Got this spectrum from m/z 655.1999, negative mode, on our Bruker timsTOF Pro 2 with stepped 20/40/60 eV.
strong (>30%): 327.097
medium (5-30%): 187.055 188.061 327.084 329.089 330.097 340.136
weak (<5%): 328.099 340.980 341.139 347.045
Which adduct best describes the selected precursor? [2M-H]-
What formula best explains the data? C13H20N4O2S2
Q: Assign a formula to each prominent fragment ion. 187.055 C7H11N2O2S-
Predicted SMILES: CCc1nc(NS(=O)(=O)c2cn(CC(C)C)cn2)sc1C
